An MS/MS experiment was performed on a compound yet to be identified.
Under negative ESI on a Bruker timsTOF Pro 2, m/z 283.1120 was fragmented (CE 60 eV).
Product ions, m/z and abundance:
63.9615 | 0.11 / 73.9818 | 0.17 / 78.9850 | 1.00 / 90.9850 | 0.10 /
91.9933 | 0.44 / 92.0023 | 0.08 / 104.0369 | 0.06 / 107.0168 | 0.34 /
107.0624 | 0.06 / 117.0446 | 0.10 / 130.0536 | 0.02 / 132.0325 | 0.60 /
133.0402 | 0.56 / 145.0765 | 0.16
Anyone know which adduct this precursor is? [M-H]-. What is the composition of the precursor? C13H19N2O3S-. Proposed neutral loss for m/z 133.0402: C6H14O2S. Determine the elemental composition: C13H20N2O3S. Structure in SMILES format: CCCNc1ccccc1NC(=O)C(C)S(C)(=O)=O.
